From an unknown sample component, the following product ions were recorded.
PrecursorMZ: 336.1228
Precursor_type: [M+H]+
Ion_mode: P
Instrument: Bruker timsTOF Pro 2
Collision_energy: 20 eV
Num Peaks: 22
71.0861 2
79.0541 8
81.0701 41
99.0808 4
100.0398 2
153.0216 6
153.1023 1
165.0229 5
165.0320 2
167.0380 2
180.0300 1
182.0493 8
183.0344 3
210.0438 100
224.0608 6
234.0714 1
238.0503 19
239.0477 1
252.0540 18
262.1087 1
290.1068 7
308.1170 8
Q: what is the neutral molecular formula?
C15H18ClN5O2
Substructures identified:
amide, benzene ring, aryl chloride
What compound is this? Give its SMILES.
CC1(C)CC(NC(=O)Cn2nnc(-c3ccc(Cl)cc3)n2)CO1
State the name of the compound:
2-[5-(4-chlorophenyl)-2H-1,2,3,4-tetrazol-2-yl]-N-(5,5-dimethyloxolan-3-yl)acetamide
